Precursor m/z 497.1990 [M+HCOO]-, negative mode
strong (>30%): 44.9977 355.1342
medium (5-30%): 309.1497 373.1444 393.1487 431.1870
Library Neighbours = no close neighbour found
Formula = C24H30F2O6
Class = Hydroxysteroids
Name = Fluocinolone acetonide
Smiles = CC1(C)OC2CC3C4CC(F)C5=CC(=O)C=CC5(C)C4(F)C(O)CC3(C)C2(C(=O)CO)O1
Instrument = Orbitrap ID-X
Collision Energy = NCE 30
